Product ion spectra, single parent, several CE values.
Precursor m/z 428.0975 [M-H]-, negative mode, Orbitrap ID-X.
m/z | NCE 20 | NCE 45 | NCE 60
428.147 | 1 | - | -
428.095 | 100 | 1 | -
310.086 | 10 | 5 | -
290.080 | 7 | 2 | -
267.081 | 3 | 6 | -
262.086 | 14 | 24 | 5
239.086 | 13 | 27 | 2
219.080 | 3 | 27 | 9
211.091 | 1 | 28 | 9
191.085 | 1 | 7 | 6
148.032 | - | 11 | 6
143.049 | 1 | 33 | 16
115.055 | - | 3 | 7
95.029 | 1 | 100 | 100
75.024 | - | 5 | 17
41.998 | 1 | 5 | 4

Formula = C22H20FNO5S
Smiles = Cc1ccc(C(O)=C2C(=O)C(=O)N(C3CCS(=O)(=O)C3)C2c2ccccc2F)cc1
